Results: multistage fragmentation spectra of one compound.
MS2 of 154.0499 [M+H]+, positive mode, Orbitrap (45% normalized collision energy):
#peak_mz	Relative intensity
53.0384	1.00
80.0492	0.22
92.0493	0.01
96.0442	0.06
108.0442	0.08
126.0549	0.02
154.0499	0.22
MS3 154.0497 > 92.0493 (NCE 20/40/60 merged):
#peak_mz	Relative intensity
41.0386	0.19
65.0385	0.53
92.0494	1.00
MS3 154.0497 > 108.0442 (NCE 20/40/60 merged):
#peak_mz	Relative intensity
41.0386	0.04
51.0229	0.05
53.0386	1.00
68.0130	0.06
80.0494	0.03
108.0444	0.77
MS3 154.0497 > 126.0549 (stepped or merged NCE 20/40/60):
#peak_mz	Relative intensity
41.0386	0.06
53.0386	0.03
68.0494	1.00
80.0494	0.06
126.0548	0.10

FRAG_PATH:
C7H8NO3+ -(CH2O3)-> C6H6N+
C7H8NO3+ -(CH2O2)-> C6H6NO+
C7H8NO3+ -(CO)-> C6H8NO2+
Candidate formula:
C7H7NO3
Molecular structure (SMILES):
O=C(O)c1coc(C2CC2)n1
